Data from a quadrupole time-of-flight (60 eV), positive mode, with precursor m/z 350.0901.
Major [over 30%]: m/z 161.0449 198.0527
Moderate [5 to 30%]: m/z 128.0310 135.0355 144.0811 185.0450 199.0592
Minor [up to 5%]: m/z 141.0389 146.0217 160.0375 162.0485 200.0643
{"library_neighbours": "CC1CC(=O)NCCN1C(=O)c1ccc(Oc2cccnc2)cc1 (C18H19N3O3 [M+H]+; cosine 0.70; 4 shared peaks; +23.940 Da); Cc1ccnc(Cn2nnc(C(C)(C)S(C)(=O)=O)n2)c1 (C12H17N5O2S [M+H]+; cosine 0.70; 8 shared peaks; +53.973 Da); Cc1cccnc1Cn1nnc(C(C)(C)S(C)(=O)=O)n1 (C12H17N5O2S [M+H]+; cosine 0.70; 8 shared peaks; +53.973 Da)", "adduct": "[M+H]+", "formula": "C12H14F3N5O2S", "fragments": "160.0375 C7H5F3N+, 146.0217 C6H3F3N+, 128.0310 C6H4F2N+", "rdbe": "7", "name": "2-{[5-(2-methanesulfonylpropan-2-yl)-2H-1,2,3,4-tetrazol-2-yl]methyl}-3-(trifluoromethyl)pyridine", "smiles": "CC(C)(c1nnn(Cc2ncccc2C(F)(F)F)n1)S(C)(=O)=O"}
